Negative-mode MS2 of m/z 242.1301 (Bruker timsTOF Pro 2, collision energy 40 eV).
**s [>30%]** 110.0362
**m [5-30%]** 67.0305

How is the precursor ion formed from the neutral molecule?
[M-H]-
Neutral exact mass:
243.1372
Formulas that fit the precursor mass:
C14H17N3O (+0.9 ppm), C12H22NO2P (-5.9 ppm), C9H17F4N3 (+6.2 ppm), C13H22ClNO (-6.6 ppm), C7H14FN9 (+7.2 ppm); 8 CHNOPSFCl formulas within 10 ppm
Formula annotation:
C14H17N3O
Note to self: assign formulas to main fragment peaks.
110.0362 C4H4N3O-; 67.0305 C3H3N2-
Functional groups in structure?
amide, benzene ring, pyrazole
Structure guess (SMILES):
N(CCc1cc(C)cc(C)c1)C(=O)c1cc[nH]n1
